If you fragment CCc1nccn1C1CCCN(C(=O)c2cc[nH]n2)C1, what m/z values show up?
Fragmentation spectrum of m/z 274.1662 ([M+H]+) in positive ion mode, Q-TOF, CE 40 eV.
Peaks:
# +++ (30-100%)
95.025 [C4H3N2O+]; 84.082 [C5H10N+]
# ++ (5-30%)
178.099 [C9H12N3O+]
# + (0-5%)
124.052 [C5H6N3O+]
